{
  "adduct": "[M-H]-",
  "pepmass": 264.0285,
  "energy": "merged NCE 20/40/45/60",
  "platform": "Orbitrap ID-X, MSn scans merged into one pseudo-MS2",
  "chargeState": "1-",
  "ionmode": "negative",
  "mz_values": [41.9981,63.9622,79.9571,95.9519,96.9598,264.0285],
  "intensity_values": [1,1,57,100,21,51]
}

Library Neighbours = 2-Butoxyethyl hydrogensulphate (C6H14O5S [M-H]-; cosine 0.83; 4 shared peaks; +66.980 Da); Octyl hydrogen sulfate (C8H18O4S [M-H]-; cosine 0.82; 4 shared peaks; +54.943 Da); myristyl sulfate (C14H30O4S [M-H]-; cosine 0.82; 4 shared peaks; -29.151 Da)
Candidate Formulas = C5H13F2N3O3S2 (-3.3 ppm), C10H8ClN5O2 (-3.3 ppm), C7H11N3O6S (-4.1 ppm); 19 CHNOPSFCl formulas within 5 ppm
Formula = C7H11N3O6S
Diagnostic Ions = 96.9598 = hydrogen sulfate; 79.9571 = SO3 radical anion
Groups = amide; urea; piperidine
Smiles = NC(=O)C1CCC2CN1C(=O)N2OS(=O)(=O)O
Name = Avibactam
